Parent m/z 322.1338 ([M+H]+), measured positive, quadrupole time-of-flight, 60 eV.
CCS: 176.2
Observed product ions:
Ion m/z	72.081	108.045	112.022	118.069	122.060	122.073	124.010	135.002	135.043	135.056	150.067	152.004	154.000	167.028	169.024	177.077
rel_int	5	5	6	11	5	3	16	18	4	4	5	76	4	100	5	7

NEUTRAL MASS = 321.1259
PRECURSOR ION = C14H20N5O2S+
FORMULA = C14H19N5O2S
GROUPS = amide, methoxy, thioether, pyridine
SMILES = O=C(CSc1nncn1-c1ccc(OC)nc1)N(CC)CC
